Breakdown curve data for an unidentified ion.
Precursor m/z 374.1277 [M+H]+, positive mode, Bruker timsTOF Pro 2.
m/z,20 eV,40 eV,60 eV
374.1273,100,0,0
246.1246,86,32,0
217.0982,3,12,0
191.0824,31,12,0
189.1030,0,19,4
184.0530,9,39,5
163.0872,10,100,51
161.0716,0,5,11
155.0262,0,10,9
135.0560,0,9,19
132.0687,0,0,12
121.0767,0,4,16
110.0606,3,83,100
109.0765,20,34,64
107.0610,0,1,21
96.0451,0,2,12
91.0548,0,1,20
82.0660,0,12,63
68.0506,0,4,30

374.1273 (C19H21ClN3O3+) is most intense at low collision energy but is overtaken by 110.0606 (C6H8NO+) at high collision energy.
FORMULA	C19H20ClN3O3
SMILES	CN(C(=O)C1CC(=O)N(CCOc2ccccc2Cl)C1)c1cccnc1
NAME	1-[2-(2-chlorophenoxy)ethyl]-N-methyl-5-oxo-N-(pyridin-3-yl)pyrrolidine-3-carboxamide
